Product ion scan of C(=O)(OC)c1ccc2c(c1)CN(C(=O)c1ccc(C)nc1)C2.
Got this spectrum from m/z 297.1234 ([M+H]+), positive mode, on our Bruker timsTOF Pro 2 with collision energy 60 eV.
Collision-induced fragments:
big peaks (>30%):
92.0503 [C6H6N+] 93.0580 [C6H7N+] 94.0658 [C6H8N+] 122.0606 [C7H8NO+]
mid-size peaks (5-30%):
65.0395 67.0556 77.0396 [C6H5+] 78.0348 [C5H4N+] 116.0500 [C8H6N+] 117.0579 [C8H7N+] 147.0557 [C8H7N2O+]
small peaks (<5%):
70.0664
